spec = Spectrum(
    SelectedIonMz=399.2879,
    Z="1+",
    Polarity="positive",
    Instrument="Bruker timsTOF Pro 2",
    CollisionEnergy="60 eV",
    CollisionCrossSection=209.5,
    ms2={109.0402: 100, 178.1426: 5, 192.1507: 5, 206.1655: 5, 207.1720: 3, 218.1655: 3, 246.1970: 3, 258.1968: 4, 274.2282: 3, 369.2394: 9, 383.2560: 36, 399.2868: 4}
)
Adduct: [M+H]+
Formula: C22H34N6O
Smiles: CC(C)c1nc(N2CCC(CNC(=O)c3cnn(C)c3)CC2)cc(C(C)(C)C)n1
